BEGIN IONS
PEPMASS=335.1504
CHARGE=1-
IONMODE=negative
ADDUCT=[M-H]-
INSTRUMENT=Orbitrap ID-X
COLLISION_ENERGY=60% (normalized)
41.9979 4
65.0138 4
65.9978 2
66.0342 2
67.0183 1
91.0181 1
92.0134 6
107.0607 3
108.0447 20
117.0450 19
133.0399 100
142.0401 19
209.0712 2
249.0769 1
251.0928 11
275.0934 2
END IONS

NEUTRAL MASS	336.1586
FORMULA	C19H20N4O2
GROUPS	phenol; aniline nitrogen; benzene ring; pyrimidine
SMILES	Oc1cccc(Nc2nc(NCC3CCCO3)c3ccccc3n2)c1
NAME	GNF-Pf-2034
